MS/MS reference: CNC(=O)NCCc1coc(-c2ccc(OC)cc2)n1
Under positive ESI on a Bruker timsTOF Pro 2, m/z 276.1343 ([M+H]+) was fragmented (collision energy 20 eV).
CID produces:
(190.087) 28 [C11H12NO2+]
(202.087) 25 [C12H12NO2+]
(219.113) 15 [C12H15N2O2+]
(245.093) 100 [C13H13N2O3+]
(276.135) 2 [C14H18N3O3+]
